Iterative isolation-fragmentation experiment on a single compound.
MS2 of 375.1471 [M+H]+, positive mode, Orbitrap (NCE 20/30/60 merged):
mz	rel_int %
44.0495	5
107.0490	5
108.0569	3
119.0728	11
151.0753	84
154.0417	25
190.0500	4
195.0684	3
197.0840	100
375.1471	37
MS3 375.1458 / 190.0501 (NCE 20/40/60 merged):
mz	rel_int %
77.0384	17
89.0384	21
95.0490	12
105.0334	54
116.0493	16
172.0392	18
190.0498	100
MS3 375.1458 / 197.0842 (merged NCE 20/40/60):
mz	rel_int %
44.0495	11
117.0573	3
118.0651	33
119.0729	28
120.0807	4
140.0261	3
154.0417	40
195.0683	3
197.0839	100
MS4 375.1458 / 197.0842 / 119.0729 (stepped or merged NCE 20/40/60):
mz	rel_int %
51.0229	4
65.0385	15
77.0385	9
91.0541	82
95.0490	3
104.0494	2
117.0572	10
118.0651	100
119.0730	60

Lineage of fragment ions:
C20H24ClN2O3+, minus C10H16ClN gives C10H8NO3+
C20H24ClN2O3+, minus C10H10O3 gives C10H14ClN2+, minus C2H5ClN gives C8H9N+
1. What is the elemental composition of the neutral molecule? C20H23ClN2O3
2. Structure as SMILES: COc1ccc(CC(=O)N2CCN(c3ccc(Cl)cc3)CC2)cc1OC
3. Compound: 1-[4-(4-chlorophenyl)piperazin-1-yl]-2-(3,4-dimethoxyphenyl)ethanone
